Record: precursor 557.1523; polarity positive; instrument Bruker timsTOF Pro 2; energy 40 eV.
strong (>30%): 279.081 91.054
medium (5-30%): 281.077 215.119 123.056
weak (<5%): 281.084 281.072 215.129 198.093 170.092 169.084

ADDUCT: [2M+H]+
FORMULA: C13H14N2O3S
DIAGNOSTIC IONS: 91.054 = benzyl/tropylium
SMILES: O=S(=O)(Cc1ccccc1)NCc1ccnc(O)c1
